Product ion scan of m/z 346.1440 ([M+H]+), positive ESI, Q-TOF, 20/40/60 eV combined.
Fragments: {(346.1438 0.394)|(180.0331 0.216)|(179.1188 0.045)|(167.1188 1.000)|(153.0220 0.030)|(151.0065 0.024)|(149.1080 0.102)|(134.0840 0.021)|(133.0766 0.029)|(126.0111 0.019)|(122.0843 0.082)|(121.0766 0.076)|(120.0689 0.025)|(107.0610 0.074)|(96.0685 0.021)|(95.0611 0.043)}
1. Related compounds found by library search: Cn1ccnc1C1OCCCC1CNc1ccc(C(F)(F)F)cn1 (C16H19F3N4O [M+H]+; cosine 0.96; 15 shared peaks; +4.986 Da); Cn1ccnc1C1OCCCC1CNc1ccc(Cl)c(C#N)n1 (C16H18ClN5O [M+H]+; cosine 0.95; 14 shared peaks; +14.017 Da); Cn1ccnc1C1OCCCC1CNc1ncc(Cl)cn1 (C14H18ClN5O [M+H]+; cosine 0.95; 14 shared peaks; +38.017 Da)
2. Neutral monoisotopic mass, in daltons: 345.1356
3. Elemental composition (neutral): C17H20ClN5O
4. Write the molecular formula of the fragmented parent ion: C17H21ClN5O+
5. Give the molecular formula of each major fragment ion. 180.0331 C8H7ClN3+, 167.1188 C9H15N2O+, 149.1080 C9H13N2+
6. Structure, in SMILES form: Cc1c(Cl)cnc(NCC2CCCOC2c2nccn2C)c1C#N
7. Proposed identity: 5-chloro-4-methyl-2-({[(2R,3S)-2-(1-methyl-1H-imidazol-2-yl)oxan-3-yl]methyl}amino)pyridine-3-carbonitrile
